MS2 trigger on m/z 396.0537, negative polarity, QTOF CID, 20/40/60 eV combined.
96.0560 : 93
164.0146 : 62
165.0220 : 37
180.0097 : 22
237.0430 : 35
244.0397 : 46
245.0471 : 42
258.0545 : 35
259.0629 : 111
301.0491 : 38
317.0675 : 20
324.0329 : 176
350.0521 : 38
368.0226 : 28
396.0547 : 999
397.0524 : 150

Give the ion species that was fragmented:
[M-H]-
Candidate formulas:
C21H8FN5O3 (-0.4 ppm), C15H16ClN5O4S (-0.4 ppm), C10H20ClNO13 (-3.4 ppm), C11H15F4NO10 (-5.6 ppm); 195 CHNOPSFCl formulas within 10 ppm
Which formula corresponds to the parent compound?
C15H16ClN5O4S
SMILES:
CCOC(=O)c1c(Cl)c2ncc(S(=O)(=O)Nc3ccnn3C)cc2n1C
